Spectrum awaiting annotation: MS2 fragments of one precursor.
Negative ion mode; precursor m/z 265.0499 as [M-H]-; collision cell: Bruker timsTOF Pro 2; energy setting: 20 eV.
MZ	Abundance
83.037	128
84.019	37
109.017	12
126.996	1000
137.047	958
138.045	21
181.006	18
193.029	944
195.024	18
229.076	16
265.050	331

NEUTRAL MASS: 266.0571
FRAGMENTS: 137.047 C5H5N4O-, 126.996 C6H4ClO-, 83.037 C2H3N4-
FORMULA: C11H11ClN4O2
RDBE: 8
SMILES: CC(Oc1ccccc1Cl)C(=O)Nc1nnc[nH]1
